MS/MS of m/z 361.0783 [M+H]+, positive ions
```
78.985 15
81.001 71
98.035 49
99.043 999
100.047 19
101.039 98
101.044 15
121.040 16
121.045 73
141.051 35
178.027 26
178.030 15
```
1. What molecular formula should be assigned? C13H14F2N4O4S
2. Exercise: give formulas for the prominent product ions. 141.051 C8H7F2+, 98.035 C3H4N3O+, 81.001 CH5O2S+
3. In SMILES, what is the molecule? CS(=O)(=O)Cc1noc(NC(=O)NCCc2cc(F)ccc2F)n1
4. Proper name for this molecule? 1-[2-(2,5-difluorophenyl)ethyl]-3-[3-(methanesulfonylmethyl)-1,2,4-oxadiazol-5-yl]urea
5. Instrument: Bruker timsTOF Pro 2
6. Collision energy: 60 eV
7. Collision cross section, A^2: 178.9
